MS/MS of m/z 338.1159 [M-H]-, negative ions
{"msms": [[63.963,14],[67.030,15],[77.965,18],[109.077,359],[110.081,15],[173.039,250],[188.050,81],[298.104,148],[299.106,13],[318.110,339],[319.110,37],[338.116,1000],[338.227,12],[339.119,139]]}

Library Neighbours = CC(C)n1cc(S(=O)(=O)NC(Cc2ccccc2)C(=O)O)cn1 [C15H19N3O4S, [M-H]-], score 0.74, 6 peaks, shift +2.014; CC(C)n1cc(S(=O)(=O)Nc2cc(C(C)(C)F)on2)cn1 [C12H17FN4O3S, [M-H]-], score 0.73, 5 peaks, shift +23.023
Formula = C13H20F3N3O2S
Fragments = 318.110 C13H18F2N3O2S-, 173.039 C6H9N2O2S-, 109.077 C6H9N2-
Smiles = CC(C)n1cc(S(=O)(=O)NC2CCCCC2C(F)(F)F)cn1
Instrument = Bruker timsTOF Pro 2
Collision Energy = 20/40/60 eV combined
Ccs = 173.2
